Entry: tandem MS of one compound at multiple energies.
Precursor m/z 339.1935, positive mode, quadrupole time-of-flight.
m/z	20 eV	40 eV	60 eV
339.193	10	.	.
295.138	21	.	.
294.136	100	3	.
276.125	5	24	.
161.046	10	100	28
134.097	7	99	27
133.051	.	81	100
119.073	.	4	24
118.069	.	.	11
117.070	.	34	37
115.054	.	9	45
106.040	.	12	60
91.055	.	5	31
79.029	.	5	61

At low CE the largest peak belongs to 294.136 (C16H16N5O+); by high CE, 133.051 (C6H5N4+) is largest.
{"adduct": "[M+H]+", "formula": "C18H22N6O", "smiles": "Cc1ccc(C(CNC(=O)Cc2nc3ncccn3n2)N(C)C)cc1"}
